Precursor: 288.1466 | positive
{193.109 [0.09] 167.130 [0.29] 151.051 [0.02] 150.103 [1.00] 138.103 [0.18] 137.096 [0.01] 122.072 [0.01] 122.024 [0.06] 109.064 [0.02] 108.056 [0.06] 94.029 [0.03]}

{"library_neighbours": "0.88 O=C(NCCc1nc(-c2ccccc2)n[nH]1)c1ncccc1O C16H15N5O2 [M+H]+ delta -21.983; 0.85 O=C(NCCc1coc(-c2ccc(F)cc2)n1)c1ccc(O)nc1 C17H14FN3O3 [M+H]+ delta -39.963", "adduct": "[M+H]+", "candidate_formulas": "C9H20F3N5S (+0.6 ppm), C14H17N5O2 (+3.8 ppm), C10H22FNO7 (+4.5 ppm), C9H23FN3O4P (-5.9 ppm), C9H18ClN9 (+6.8 ppm); 19 CHNOPSFCl formulas within 10 ppm", "formula": "C14H17N5O2", "fragments": "193.109 C9H13N4O+; 167.130 C8H15N4+; 150.103 C8H12N3+; 138.103 C7H12N3+; 108.056 C5H6N3+", "smiles": "O=C(NCCc1nnc2n1CCCC2)c1ncccc1O", "instrument": "Bruker timsTOF Pro 2", "collision_energy": "40 eV"}
